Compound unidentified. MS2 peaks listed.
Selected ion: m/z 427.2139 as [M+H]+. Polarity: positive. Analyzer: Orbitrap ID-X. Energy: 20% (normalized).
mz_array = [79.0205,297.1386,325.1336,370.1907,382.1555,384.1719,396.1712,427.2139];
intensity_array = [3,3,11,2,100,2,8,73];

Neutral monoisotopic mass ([M+H]+): 427.2139 - 1.0073 = 426.2066 Da
Mass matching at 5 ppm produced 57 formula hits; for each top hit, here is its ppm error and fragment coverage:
C26H26N4O2 +2.5 ppm, 97%
C18H27F5N4O2 +2.8 ppm, 97%
C19H36Cl2N2O4 +3.3 ppm, 97%
C16H24F2N10O2 +3.4 ppm, 97%
Candidate C26H26N4O2 preferred (+2.5 ppm, RDBE 16); candidates such as C18H27F5N4O2 achieve the same coverage only with more heteroatom kinds.
Can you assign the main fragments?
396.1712 C25H22N3O2+, loss of methylamine (CH5N)
382.1555 C24H20N3O2+, loss of dimethylamine or ethylamine (C2H7N)
325.1336 C22H17N2O+, loss of C4H10N2O
Portions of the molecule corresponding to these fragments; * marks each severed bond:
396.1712 *C(=O)c1ccc2c(C(=Nc3cccc(CN(C)C)c3)c3ccccc3)c(O)[nH]c2c1
382.1555 *Cc1cccc(N=C(c2ccccc2)c2c(O)[nH]c3cc(C(=O)NC)ccc23)c1
325.1336 *Cc1cccc(N=C(c2ccccc2)c2c(O)[nH]c3cc(*)ccc23)c1
Confirmed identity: MEK inhibitor, C26H26N4O2, CNC(=O)c1ccc2c(C(=Nc3cccc(CN(C)C)c3)c3ccccc3)c(O)[nH]c2c1
Similar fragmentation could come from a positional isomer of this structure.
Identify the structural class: Organoheterocyclic compounds > Indoles and derivatives > Indolecarboxylic acids and derivatives
